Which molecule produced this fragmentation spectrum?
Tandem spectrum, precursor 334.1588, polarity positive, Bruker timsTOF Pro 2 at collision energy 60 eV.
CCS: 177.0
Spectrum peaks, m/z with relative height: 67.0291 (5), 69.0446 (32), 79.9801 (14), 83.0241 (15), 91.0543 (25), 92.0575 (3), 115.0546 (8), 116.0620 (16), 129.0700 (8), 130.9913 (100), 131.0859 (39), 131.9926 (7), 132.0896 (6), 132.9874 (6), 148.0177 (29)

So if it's [M+H]+, the molecule itself is 334.1588 - 1.0073 = 333.1515 Da.
46 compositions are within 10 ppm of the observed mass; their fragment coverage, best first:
C17H23N3O2S +1.3 ppm, 96%
C14H24FN3O3S -2.2 ppm, 95%
C17H20F5N -0.2 ppm, 72%
C15H25FNO4P +3.0 ppm, 67%
C12H18F3N7O -2.9 ppm, 58%
C17H23N3O2S (+1.3 ppm, RDBE 8) gives the best fit to the product ions.
With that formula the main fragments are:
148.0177 C3H6N3O2S+, loss of C14H18
131.0859 C10H11+, loss of C7H13N3O2S
130.9913 C3H3N2O2S+, loss of C14H21N
91.0543 C7H7+, loss of C10H17N3O2S; benzyl/tropylium
69.0446 C3H5N2+, loss of C14H19NO2S
Matched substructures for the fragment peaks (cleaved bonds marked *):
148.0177 *NS(=O)(=O)c1cnn(*)c1
131.0859 *C1CCc2cc(C)ccc21
130.9913 *n1cc(S(*)(=O)=O)cn1
91.0543 *c1ccc(C)cc1*
Answer: C17H23N3O2S, c12ccc(C)cc1CCC2NS(=O)(=O)c1cnn(CC(C)C)c1
